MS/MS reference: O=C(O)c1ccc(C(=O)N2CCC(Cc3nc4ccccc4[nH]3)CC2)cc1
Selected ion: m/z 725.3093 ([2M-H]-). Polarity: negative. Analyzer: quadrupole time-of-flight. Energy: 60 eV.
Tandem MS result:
- TALL [30-100%]: 362.1515 [C21H20N3O3-]
- MEDIUM [5-30%]: 120.0453 [C7H6NO-], 318.1632 [C20H20N3O-], 197.1079 [C13H13N2-], 185.1091 [C12H13N2-]
